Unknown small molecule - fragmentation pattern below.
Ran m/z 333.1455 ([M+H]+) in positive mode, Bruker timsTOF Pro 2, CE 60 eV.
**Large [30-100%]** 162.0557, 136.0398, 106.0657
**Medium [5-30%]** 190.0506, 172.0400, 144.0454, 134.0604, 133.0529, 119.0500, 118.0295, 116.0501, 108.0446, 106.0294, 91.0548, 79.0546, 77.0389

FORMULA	C17H20N2O5
SMILES	CC1Oc2c(cccc2C(=O)N2CC(C(=O)O)CCC2C)NC1=O
